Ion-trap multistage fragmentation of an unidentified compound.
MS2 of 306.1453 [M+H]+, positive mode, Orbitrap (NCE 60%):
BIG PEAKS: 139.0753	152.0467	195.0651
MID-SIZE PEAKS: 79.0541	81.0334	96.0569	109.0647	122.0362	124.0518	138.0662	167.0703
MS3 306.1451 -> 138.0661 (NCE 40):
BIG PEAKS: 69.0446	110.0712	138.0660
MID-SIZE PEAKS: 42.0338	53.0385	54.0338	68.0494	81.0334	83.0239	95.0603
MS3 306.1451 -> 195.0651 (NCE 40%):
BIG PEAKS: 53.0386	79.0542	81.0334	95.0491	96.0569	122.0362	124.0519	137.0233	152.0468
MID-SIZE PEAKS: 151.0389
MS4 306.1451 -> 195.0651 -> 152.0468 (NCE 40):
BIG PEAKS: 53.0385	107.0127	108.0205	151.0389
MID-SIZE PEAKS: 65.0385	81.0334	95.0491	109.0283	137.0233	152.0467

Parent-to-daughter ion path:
C15H20N3O4+ -(C9H12O3)-> C6H8N3O+
C15H20N3O4+ -(C5H9N3)-> C10H11O4+ -(C2H3O)-> C8H8O3+
Formula	C15H19N3O4
Smiles	COc1cc(C(=O)Nc2cc(C)nn2C)cc(OC)c1OC
Name	N-(1,3-dimethyl-1H-pyrazol-5-yl)-3,4,5-trimethoxybenzamide
